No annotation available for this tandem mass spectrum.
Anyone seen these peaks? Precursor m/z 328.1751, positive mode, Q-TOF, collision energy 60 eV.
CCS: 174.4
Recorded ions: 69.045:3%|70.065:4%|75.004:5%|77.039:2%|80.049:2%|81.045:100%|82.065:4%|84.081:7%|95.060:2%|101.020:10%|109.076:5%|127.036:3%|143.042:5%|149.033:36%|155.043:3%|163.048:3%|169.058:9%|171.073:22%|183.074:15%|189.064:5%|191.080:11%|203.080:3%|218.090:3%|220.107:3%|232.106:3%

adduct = [M+H]+
precursor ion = C15H21F3N5+
fragments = 191.080 C8H10F3N2+, 183.074 C9H9F2N2+, 171.073 C8H9F2N2+, 149.033 C5H4F3N2+, 81.045 C4H5N2+
diagnostic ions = 84.081 = tetrahydropyridinium (piperidine type)
formula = C15H20F3N5
smiles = FC(F)(F)c1cc(C2CCCN(CCCc3cn[nH]c3)C2)n[nH]1
